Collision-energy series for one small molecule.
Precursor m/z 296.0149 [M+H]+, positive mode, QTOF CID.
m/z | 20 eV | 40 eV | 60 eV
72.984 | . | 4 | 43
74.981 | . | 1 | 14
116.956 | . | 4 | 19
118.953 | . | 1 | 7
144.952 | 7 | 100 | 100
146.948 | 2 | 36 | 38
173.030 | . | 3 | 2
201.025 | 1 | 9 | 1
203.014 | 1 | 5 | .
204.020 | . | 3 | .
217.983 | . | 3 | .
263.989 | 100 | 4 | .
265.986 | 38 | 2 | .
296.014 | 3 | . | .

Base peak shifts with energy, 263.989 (C12H7ClNO2S+) first, then 144.952 (C5H2ClOS+) at the top of the ramp.
Q: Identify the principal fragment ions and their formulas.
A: 263.989 C12H7ClNO2S+; 144.952 C5H2ClOS+; 116.956 C4H2ClS+
Q: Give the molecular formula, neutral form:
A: C13H10ClNO3S
Q: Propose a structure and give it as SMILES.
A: c1c(NC(=O)c2ccc(Cl)s2)cccc1C(=O)OC
